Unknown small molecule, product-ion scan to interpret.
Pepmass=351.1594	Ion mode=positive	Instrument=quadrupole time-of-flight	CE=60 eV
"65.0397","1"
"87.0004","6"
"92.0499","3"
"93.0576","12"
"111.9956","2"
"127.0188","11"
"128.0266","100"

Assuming [M+H]+, what neutral mass results? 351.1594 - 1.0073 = 350.1521 Da.
67 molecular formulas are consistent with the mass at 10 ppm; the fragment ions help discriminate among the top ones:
C15H22N6O2S -1.1 ppm, 100%
C10H23ClN10S +1.4 ppm, 100%
C17H23ClN4O2 +3.3 ppm, 100%
The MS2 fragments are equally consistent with C17H23ClN4O2 and with C15H22N6O2S; C17H23ClN4O2 is the formula (+3.3 ppm, RDBE 8).
Taking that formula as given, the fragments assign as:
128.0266 C6H7ClN+, loss of C11H17N3O2
93.0576 C6H7N+, loss of C11H17ClN3O2
92.0499 C6H6N+, loss of C11H18ClN3O2
Which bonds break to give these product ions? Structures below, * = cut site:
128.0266 *Cc1cc(Cl)cn1C
93.0576 *Cc1cc(*)cn1C
92.0499 *Cc1cc(*)cn1C
Structure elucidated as Cn1cc(Cl)cc1CN(C)C(=O)C1CCOC1c1nccn1CC; its formula is C17H23ClN4O2.
